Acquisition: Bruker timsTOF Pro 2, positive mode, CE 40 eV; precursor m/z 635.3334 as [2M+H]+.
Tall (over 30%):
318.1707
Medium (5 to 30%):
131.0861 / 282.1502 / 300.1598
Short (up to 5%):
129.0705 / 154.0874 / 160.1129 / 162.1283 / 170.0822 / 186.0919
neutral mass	317.1627
formula	C18H23NO4
fragments	318.1707 C18H24NO4+, 300.1598 C18H22NO3+, 282.1502 C18H20NO2+, 131.0861 C10H11+
rdbe	8
groups	amide; alcohol; benzene ring
smiles	CN(CC1CCc2ccccc21)C(=O)C1=CC(O)C(O)C(O)C1
name	(3R,4S,5R)-N-[(2,3-dihydro-1H-inden-1-yl)methyl]-3,4,5-trihydroxy-N-methylcyclohex-1-ene-1-carboxamide
